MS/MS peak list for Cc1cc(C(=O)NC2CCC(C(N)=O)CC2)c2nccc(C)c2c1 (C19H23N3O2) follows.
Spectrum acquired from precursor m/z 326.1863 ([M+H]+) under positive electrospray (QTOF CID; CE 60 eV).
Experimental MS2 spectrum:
strong (>30%): 156.081 [C11H10N+] 184.076 [C12H10NO+] 129.070 128.062
medium (5-30%): 154.065 [C11H8N+] 183.092 [C12H11N2+] 141.058 [C10H7N+] 127.055 [C10H7+] 155.072 [C11H9N+] 116.050 [C8H6N+]
weak (<5%): 168.069 [C11H8N2+] 105.070 182.084 [C12H10N2+] 140.050 [C10H6N+]
CCS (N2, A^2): 179.6
